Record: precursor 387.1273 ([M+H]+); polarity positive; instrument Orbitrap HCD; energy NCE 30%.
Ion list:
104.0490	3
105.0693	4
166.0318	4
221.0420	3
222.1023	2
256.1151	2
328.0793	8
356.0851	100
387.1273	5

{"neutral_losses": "CH5N (methylamine) to 356.0851", "formula": "C22H18N4OS", "name": "Axitinib", "smiles": "CNC(=O)c1ccccc1Sc1ccc2c(C=Cc3ccccn3)n[nH]c2c1"}
